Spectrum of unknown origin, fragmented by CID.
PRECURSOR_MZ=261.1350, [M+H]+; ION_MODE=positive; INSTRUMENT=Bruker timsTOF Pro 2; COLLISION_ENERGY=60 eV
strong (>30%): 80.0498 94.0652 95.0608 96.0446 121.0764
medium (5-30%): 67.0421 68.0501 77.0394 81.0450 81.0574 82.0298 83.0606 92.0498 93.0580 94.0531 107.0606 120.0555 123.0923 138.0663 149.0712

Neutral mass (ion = [M+H]+): 261.1350 - 1.0073 = 260.1277 Da.
Filtering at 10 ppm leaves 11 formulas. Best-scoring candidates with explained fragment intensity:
C13H16N4O2 +1.5 ppm, 100%
C10H17FN4O3 -2.9 ppm, 95%
C8H17ClN8 +4.8 ppm, 97%
The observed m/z 82.0298 matches C4H4NO+, which is contained in C13H16N4O2 and absent from C8H17ClN8.
Most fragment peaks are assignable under C13H16N4O2, so it is kept (+1.5 ppm, RDBE 8).
Fragment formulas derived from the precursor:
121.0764 C7H9N2+, loss of C6H8N2O2
107.0606 C6H7N2+, loss of C7H10N2O2
96.0446 C5H6NO+, loss of C8H11N3O
95.0608 C5H7N2+, loss of C8H10N2O2
93.0580 C6H7N+, loss of C7H10N3O2
83.0606 C4H7N2+, loss of C9H10N2O2
81.0450 C4H5N2+, loss of C9H12N2O2
80.0498 C5H6N+, loss of C8H11N3O2
68.0501 C4H6N+, loss of C9H11N3O2
Pieces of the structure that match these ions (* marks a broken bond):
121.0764 *c1cc(C2CC2)n(C)n1
107.0606 *c1cc(C2CC2)n(*)n1
96.0446 *Cc1cc(C)no1
83.0606 *c1cc(*)n(C)n1
Our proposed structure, Cc1cc(CNC(=O)c2cc(C3CC3)n(C)n2)on1, matches the formula C13H16N4O2.
